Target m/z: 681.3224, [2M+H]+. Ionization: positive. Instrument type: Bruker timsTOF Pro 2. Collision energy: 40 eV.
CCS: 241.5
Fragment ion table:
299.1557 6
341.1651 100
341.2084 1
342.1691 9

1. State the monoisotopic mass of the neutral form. 340.1569
2. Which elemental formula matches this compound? C15H24N4O3S
